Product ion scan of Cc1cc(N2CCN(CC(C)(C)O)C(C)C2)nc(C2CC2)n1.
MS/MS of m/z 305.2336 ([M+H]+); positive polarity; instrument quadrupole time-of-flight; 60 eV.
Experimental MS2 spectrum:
strong (>30%): 133.077 [C8H9N2+] 162.103 [C9H12N3+] 176.119 [C10H14N3+]
medium (5-30%): 68.050 [C4H6N+] 82.053 83.061 135.092 [C8H11N2+] 148.088 [C8H10N3+] 149.108 150.105 [C8H12N3+] 160.087 [C9H10N3+] 163.111 174.103 [C10H12N3+] 188.118 [C11H14N3+] 190.135 [C11H16N3+] 218.164 [C13H20N3+]
weak (<5%): 202.134 [C12H16N3+] 217.145 [C12H17N4+] 231.161 [C13H19N4+]
Collision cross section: 180.9
